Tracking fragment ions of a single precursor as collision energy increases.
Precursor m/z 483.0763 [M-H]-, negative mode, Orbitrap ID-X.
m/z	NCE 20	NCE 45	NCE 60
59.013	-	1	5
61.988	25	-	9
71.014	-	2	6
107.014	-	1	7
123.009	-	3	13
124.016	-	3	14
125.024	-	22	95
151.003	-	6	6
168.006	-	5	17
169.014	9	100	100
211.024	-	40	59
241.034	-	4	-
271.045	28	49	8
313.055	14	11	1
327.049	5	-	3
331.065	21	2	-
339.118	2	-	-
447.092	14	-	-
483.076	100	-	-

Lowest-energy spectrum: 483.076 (C20H19O14-) on top. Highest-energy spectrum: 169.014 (C7H5O5-) on top.
fragments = 331.065 C13H15O10-; 313.055 C13H13O9-; 271.045 C11H11O8-; 211.024 C9H7O6-; 169.014 C7H5O5-; 168.006 C7H4O5-; 125.024 C6H5O3-; 124.016 C6H4O3-
formula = C20H20O14
class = Phenylpropanoids and polyketides / Tannins
smiles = O=C(OCC1OC(OC(=O)c2cc(O)c(O)c(O)c2)C(O)C(O)C1O)c1cc(O)c(O)c(O)c1
